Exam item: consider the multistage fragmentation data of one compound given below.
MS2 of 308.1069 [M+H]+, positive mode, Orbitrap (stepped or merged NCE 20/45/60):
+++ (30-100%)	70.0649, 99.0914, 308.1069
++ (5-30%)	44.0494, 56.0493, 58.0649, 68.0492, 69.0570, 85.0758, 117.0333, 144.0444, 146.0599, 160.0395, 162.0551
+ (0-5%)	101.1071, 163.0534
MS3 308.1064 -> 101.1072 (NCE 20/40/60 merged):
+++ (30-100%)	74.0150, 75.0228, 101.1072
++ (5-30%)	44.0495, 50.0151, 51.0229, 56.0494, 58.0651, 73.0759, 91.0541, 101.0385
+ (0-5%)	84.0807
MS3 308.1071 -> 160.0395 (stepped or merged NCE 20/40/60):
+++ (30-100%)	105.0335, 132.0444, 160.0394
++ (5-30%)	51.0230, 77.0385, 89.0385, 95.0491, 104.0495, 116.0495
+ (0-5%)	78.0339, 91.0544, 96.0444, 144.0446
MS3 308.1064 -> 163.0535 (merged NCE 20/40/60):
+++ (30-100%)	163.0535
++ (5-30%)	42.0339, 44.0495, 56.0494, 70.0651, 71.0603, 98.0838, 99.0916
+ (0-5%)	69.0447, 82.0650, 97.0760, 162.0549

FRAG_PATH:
C14H18N3O3S+ -(C9H5NO3S)-> C5H13N2+
C14H18N3O3S+ -(C9H7NO)-> C5H11N2O2S+
FORMULA: C14H17N3O3S
NAME: Hydroxyfasudil
SMILES: O=c1[nH]ccc2c(S(=O)(=O)N3CCCNCC3)cccc12
